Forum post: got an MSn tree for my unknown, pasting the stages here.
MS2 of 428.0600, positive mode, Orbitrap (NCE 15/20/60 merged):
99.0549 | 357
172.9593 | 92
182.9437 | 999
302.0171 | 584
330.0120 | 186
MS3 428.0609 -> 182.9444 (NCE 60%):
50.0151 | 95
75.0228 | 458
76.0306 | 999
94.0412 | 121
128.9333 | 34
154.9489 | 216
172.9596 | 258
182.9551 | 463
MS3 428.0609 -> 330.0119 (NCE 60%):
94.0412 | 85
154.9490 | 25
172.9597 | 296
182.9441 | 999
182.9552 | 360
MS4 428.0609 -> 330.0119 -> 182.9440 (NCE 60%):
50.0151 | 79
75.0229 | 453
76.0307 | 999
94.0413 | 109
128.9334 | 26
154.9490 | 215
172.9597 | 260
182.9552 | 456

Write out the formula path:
C20H19BrN3O3+ -(C13H15N3O2)-> C7H4BrO+
C20H19BrN3O3+ -(C4H6N2O)-> C16H13BrNO2+ -(C9H9NO)-> C7H4BrO+
adduct	[M+H]+
formula	C20H18BrN3O3
smiles	Cc1cc(NC(=O)C(Cc2ccccc2)NC(=O)c2cccc(Br)c2)no1
